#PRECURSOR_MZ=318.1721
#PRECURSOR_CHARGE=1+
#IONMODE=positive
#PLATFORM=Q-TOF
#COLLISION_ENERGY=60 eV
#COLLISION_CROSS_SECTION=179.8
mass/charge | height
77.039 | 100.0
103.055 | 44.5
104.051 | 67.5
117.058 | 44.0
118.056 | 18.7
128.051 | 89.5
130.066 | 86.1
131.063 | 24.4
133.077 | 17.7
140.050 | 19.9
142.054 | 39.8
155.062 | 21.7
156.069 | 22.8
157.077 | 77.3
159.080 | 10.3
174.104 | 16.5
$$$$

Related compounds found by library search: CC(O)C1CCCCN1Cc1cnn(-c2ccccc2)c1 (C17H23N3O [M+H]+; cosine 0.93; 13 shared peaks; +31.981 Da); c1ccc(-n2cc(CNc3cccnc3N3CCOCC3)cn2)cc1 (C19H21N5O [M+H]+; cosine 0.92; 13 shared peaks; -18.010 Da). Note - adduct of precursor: [M+H]+. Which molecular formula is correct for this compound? C19H19N5. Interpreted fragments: 157.077 C10H9N2+; 130.066 C9H8N+; 128.051 C9H6N+; 104.051 C7H6N+; 77.039 C6H5+. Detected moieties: nitrile; benzene ring; pyridine; pyrazole. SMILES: n1(-c2ccccc2)cc(CN(C)c2nc(C)cc(C)c2C#N)cn1.
